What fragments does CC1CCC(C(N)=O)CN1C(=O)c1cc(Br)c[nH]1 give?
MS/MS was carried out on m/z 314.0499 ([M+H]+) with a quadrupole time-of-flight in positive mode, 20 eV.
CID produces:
m/e|Height
98.097|4.4
114.092|2.1
126.091|7.7
143.119|71.3
152.071|5.8
169.098|59.1
171.940|7.0
267.997|2.3
297.024|100.0
314.050|42.9
